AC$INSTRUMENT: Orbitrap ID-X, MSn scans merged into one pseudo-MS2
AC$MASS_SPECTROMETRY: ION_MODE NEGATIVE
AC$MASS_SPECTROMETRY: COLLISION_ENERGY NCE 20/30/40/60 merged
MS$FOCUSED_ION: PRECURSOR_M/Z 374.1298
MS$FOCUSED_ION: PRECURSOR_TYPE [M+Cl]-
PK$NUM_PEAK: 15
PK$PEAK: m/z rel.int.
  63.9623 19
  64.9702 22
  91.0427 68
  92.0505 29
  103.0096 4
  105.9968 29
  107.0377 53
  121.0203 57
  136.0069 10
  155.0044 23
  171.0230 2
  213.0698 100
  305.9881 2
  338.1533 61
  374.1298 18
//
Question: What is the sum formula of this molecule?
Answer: C16H25N3O3S
Question: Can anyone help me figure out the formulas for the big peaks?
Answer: 338.1533 C16H24N3O3S-, 213.0698 C9H13N2O2S-, 91.0427 C6H5N-
Question: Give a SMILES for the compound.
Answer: CC(C)NS(=O)(=O)c1ccc(NC(=O)NC2CCCCC2)cc1
